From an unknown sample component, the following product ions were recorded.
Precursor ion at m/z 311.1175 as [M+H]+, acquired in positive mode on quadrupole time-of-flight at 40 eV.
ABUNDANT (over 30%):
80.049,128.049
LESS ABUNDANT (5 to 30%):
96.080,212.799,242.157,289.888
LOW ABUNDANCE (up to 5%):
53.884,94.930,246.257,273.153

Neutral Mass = 310.1100
Precursor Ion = C13H19N4O3S+
Fragments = 96.080 C6H10N+, 80.049 C5H6N+
Formula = C13H18N4O3S
Rdbe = 7
Groups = amide, pyrazole
Smiles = Cc1ccn(C)c1C(=O)Nc1ccn(CCS(C)(=O)=O)n1
Name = N-[1-(2-methanesulfonylethyl)-1H-pyrazol-3-yl]-1,3-dimethyl-1H-pyrrole-2-carboxamide
